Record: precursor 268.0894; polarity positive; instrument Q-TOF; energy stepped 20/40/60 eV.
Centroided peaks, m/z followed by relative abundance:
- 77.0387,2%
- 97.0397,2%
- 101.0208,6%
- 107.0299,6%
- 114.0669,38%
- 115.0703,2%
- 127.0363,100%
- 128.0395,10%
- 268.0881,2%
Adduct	[M+H]+
Formula	C12H11F2N3O2
Precursor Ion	C12H12F2N3O2+
Rdbe	8
Smiles	CC(NC(=O)Cc1c(F)cccc1F)c1ncon1
